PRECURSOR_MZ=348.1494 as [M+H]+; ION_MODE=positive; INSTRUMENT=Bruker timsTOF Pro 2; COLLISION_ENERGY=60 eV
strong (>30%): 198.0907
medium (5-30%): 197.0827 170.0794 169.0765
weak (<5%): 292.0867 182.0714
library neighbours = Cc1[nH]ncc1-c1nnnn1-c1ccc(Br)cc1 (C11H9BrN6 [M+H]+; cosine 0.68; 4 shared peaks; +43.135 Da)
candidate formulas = C12H24ClF2N3O4 (-0.6 ppm), C16H21N5O2S (+1.5 ppm), C16H26FNO2S2 (+9.3 ppm); 63 CHNOPSFCl formulas within 10 ppm
formula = C16H21N5O2S
fragments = 197.0827 C11H9N4+
smiles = c1c(-c2nc3cc(S(=O)(=O)NC)ccc3n2C)cnn1C(C)(C)C
